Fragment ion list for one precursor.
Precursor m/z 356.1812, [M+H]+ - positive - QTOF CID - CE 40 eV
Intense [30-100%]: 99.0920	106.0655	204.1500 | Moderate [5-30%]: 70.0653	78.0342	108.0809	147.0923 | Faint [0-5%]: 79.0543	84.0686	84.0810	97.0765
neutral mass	355.1732
precursor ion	C15H21F3N7+
formula	C15H20F3N7
rdbe	8
groups	tertiary amine; pyridine; piperazine; trifluoromethyl
smiles	CC(c1cccnc1)N1CCN(Cc2nnnn2CC(F)(F)F)CC1
